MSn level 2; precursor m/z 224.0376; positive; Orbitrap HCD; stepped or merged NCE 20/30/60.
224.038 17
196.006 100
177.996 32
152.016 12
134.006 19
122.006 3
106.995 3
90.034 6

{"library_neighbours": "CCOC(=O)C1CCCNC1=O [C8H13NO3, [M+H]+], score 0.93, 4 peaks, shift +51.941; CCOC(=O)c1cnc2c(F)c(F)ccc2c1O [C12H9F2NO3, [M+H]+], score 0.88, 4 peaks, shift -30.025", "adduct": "[M+H]+", "formula": "C10H9NO3S", "name": "4-Ethoxythieno[2,3-b]pyridine-2-carboxylic acid", "smiles": "n1ccc(OCC)c2cc(C(=O)O)sc12"}
